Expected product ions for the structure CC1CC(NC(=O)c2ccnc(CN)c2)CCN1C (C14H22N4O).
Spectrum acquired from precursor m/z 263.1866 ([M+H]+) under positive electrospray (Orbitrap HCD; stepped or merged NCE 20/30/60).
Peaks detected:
strong (>30%): 112.112 263.187
medium (5-30%): 44.049 55.054 58.065 69.070 81.070 96.081 110.096 135.055 152.082 232.145
weak (<5%): 70.065 79.054 84.081 107.060 178.098 204.113
